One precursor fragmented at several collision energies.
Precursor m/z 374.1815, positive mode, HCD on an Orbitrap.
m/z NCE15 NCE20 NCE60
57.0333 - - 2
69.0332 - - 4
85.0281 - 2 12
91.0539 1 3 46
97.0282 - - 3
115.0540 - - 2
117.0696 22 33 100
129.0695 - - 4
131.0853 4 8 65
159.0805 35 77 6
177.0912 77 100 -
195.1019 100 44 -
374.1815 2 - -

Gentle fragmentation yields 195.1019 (C11H15O3+) as the main ion, while stronger fragmentation makes 117.0696 (C9H9+) the main ion.
adduct: [M+NH4]+
formula: C17H24O8
class: Lipids and lipid-like molecules > Fatty Acyls > Fatty acyl glycosides
smiles: OCC1OC(OC(CCc2ccccc2)CC(=O)O)C(O)C(O)C1O
name: (3R)-5-phenyl-3-[(2R,3R,4S,5S,6R)-3,4,5-trihydroxy-6-(hydroxymethyl)oxan-2-yl]oxypentanoic acid
